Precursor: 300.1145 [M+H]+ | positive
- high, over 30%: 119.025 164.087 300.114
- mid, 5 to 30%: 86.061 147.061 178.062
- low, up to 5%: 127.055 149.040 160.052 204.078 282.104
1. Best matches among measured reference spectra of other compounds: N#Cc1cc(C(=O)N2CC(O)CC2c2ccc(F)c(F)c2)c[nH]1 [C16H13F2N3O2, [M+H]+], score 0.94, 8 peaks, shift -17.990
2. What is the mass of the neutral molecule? 299.1070
3. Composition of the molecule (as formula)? C16H14FN3O2
4. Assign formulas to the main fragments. 178.062 C8H8N3O2+, 164.087 C10H11FN+, 147.061 C10H8F+, 86.061 C4H8NO+
5. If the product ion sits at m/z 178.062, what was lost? C8H7F
6. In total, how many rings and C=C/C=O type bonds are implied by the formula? 11
7. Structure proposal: N#Cc1cc(C(=O)N2CC(O)CC2c2ccc(F)cc2)c[nH]1
8. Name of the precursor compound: 4-[2-(4-fluorophenyl)-4-hydroxypyrrolidine-1-carbonyl]-1H-pyrrole-2-carbonitrile
9. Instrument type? Bruker timsTOF Pro 2
10. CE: 20 eV
11. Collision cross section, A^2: 171.4
